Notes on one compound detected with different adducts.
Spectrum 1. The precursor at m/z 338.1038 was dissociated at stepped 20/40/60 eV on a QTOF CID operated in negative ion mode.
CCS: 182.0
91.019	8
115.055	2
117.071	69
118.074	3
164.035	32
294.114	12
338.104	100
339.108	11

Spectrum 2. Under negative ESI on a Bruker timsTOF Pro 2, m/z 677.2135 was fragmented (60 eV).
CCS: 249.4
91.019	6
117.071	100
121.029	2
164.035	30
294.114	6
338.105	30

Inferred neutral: 339.1111 from 338.1038 as [M-H]-, 339.1104 from 677.2135 as [2M-H]-
FORMULA	C19H17NO5
FRAGMENTS	from the [M-H]- precursor, 294.114 C18H16NO3-, 164.035 C8H6NO3-, 117.071 C9H9-, 91.019 C6H3O-
SMILES	O=C(O)C1CN(C(=O)c2cccc3c2OCO3)CC1c1ccccc1
